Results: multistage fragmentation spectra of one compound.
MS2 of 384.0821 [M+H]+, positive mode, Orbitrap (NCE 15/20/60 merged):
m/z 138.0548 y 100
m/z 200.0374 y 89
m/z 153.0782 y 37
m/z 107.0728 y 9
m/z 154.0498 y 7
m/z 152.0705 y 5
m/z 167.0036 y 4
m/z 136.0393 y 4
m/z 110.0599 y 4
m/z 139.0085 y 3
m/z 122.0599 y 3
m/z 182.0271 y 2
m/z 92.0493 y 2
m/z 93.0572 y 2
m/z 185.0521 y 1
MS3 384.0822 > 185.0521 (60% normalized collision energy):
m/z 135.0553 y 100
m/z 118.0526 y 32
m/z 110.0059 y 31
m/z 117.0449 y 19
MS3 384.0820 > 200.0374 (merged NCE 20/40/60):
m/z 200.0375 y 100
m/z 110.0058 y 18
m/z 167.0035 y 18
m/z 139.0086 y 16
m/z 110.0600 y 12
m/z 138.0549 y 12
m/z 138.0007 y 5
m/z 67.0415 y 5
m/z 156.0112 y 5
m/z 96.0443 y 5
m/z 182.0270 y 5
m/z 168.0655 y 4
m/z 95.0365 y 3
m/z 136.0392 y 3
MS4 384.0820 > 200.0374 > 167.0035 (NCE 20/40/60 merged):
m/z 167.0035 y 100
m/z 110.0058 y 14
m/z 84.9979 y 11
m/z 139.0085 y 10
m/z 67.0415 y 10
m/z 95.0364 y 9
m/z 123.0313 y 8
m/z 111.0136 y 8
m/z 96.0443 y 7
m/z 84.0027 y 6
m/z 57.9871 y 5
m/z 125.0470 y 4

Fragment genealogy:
C16H16F2N3O4S+ -(C8H9NO3S)-> C8H7F2N2O+
C16H16F2N3O4S+ -(C8H6F2N2O)-> C8H10NO3S+ -(CH5O)-> C7H5NO2S+
1. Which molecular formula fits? C16H15F2N3O4S
2. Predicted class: Sulfinylbenzimidazoles
3. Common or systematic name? pantoprazole
4. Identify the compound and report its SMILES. COc1ccnc(C[S+]([O-])c2nc3ccc(OC(F)F)cc3[nH]2)c1OC
